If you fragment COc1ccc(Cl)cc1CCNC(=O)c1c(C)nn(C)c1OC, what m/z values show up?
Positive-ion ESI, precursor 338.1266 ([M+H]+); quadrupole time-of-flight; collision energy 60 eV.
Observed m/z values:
mz,intensity,formula
103.0547,40,C8H7+
111.0561,30,C5H7N2O+
112.0632,30,C5H8N2O+
125.0716,45,C6H9N2O+
138.0430,100,
139.0505,49,C6H7N2O2+
153.0667,54,C7H9N2O2+
154.0189,38,
